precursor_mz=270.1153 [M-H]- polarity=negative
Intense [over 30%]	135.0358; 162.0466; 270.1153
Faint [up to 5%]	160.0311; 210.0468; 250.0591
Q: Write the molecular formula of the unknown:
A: C14H14FN5
Q: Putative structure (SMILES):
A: Cc1c(CNc2ncnc3ccc(F)cc23)cnn1C
Q: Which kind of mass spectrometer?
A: Orbitrap ID-X
Q: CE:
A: merged NCE 20/30/60
